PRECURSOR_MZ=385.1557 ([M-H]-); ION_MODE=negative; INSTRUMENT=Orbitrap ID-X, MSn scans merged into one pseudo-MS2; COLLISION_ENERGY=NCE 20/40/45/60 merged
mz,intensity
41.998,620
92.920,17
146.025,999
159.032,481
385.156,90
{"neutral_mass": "386.1630", "fragments": "159.032 C9H5NO2-; 146.025 C8H4NO2-; 41.998 CNO-", "formula": "C24H22N2O3", "rdbe": "15", "smiles": "CC(C)CC(C(=O)Nc1ccc2ccccc2c1)N1C(=O)c2ccccc2C1=O", "name": "2-(1,3-dioxo-1,3-dihydro-2H-isoindol-2-yl)-4-methyl-N-(2-naphthyl)pentanamide"}
